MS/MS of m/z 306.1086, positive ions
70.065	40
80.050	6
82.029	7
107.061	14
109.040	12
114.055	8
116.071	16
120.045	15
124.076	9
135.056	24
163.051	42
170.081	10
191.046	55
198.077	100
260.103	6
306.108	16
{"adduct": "[M+H]+", "neutral_mass": "305.1012", "formula": "C14H15N3O5", "smiles": "O=C(O)C1CCCN1C(=O)CCc1nc(-c2ccoc2)no1", "instrument": "Bruker timsTOF Pro 2", "collision_energy": "20/40/60 eV combined", "ccs": "167.3"}
